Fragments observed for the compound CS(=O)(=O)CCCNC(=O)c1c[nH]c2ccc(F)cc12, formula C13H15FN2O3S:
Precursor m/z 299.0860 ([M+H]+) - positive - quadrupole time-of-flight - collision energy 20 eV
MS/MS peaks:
MZ = np.array([121.032, 138.059, 162.036, 299.088])
RelativeIntensity = np.array([65, 382, 1000, 26])
Ion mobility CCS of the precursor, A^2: 164.2
